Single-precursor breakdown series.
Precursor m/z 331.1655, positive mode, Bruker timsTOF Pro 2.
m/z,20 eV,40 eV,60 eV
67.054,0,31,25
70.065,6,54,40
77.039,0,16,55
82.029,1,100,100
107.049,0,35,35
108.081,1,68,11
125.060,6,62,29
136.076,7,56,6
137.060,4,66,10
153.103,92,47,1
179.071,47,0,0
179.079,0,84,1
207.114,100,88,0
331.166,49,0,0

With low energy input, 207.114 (C11H15N2O2+) is the prominent product ion; with high energy input, 82.029 (C4H4NO+) is.
adduct: [M+H]+
fragments: 207.114 C11H15N2O2+, 179.071 C10H11O3+, 153.103 C8H13N2O+, 137.060 C8H9O2+, 136.076 C8H10NO+, 125.060 C7H9O2+, 108.081 C7H10N+, 107.049 C7H7O+
formula: C18H22N2O4
smiles: COc1cccc(OCCC(=O)N2CCCC2c2cc(C)no2)c1
